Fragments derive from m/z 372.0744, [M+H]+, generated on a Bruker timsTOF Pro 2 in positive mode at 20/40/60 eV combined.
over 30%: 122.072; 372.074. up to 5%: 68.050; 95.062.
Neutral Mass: 371.0664
Candidate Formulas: C13H11F2N5O6 (-1.7 ppm), C14H12F3N5O2S (+2.0 ppm), C15H18ClN3O4S (-9.5 ppm); 145 CHNOPSFCl formulas within 10 ppm
Formula: C14H12F3N5O2S
Fragments: 68.050 C4H6N+
Smiles: FC(F)(F)c1cc(C#N)ccc1S(=O)(=O)NC1CCCn2ncnc21
